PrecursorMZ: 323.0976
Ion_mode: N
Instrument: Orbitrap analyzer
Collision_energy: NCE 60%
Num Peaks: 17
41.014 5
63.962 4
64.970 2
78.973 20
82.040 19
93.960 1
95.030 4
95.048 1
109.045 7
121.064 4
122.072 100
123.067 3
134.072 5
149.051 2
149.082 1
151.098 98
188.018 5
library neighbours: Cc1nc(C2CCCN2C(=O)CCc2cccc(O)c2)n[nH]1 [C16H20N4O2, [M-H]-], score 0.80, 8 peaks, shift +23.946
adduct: [M-H]-
neutral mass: 324.1056
candidate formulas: C17H22ClO2P (+0.9 ppm), C9H17F5N4OS (+1.7 ppm), C14H17FN4O2S (-2.3 ppm); 29 CHNOPSFCl formulas within 5 ppm
formula: C14H17FN4O2S
name: 3-{1-[(3-FLUOROPHENYL)METHANESULFONYL]PYRROLIDIN-2-YL}-5-METHYL-4H-1,2,4-TRIAZOLE
smiles: Cc1nc(C2CCCN2S(=O)(=O)Cc2cccc(F)c2)n[nH]1
